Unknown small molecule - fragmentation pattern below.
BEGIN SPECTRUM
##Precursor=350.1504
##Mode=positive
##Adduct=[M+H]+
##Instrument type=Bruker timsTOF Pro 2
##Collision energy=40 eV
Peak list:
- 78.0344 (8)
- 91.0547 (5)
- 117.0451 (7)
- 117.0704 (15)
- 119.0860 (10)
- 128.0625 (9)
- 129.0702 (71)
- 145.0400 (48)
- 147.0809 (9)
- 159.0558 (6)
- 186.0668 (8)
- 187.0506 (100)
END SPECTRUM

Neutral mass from [M+H]+: 350.1504 - 1.0073 = 349.1431 Da.
Note: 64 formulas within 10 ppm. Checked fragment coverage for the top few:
C13H19N9OS -0.6 ppm, 66%
C20H19N3O3 +1.4 ppm, 100%
C17H20FN3O4 -1.9 ppm, 100%
C14H20N7O2P +4.3 ppm, 100%
C13H16FN9O2 +5.8 ppm, 100%
Result: C20H19N3O3 (+1.4 ppm, RDBE 13). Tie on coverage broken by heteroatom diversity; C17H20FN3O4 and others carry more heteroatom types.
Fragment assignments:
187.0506 C10H7N2O2+, loss of C10H13NO
186.0668 C10H8N3O+, loss of C10H12O2
147.0809 C10H11O+, loss of C10H9N3O2
145.0400 C8H5N2O+, loss of C12H15NO2
129.0702 C10H9+, loss of C10H11N3O3
128.0625 C10H8+, loss of C10H12N3O3
119.0860 C9H11+, loss of C11H9N3O3
117.0704 C9H9+, loss of C11H11N3O3
78.0344 C5H4N+, loss of C15H16N2O3
So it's Cc1onc(-c2ccccn2)c1C(=O)NC1c2ccccc2CCC1O, which fits C20H19N3O3.
